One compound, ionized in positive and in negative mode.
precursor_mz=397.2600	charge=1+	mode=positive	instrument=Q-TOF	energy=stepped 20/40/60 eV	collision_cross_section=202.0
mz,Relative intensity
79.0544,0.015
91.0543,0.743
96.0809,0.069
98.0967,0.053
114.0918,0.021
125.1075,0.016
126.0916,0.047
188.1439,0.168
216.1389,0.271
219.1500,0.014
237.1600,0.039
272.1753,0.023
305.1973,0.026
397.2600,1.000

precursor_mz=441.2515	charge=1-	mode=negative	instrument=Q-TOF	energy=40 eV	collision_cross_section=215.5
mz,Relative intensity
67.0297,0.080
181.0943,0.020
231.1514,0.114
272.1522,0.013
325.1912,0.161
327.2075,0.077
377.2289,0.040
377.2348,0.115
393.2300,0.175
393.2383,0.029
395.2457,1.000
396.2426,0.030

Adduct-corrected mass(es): 396.2527 from 397.2600 as [M+H]+, 396.2533 from 441.2515 as [M+HCOO]-.
formula	C23H32N4O2
fragments	from the [M+H]+ precursor, 216.1389 C14H18NO+, 188.1439 C13H18N+, 98.0967 C6H12N+, 96.0809 C6H10N+, 91.0543 C7H7+
smiles	CC1(C(=O)NC2CC(Cn3cccn3)CC2O)CCN(Cc2ccccc2)CC1
